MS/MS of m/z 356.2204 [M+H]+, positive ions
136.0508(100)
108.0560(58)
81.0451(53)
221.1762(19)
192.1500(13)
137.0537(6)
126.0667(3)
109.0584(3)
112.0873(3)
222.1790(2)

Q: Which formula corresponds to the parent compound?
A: C18H25N7O
Q: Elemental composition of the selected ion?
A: C18H26N7O+
Q: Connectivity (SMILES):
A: CNc1cnc(C(=O)N2CC(c3nc(C(C)C)n[nH]3)C(C3CC3)C2)cn1
Q: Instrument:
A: Bruker timsTOF Pro 2
Q: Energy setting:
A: 40 eV
Q: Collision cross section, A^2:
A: 190.9
